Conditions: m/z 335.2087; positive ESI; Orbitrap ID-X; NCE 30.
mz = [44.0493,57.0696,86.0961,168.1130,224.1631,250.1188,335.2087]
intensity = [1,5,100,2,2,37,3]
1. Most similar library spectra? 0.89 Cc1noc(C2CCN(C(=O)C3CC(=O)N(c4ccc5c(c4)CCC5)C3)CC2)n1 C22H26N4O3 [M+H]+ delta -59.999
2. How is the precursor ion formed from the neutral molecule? [M+H]+
3. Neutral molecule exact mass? 334.2005
4. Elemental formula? C17H26N4O3
5. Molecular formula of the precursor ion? C17H27N4O3+
6. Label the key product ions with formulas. 250.1188 C12H16N3O3+; 86.0961 C5H12N+; 57.0696 C4H9+
7. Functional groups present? amide; lactam; piperidine
8. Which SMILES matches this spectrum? CC(C)CN1CC(C(=O)N2CCC(Cc3ncon3)CC2)CC1=O
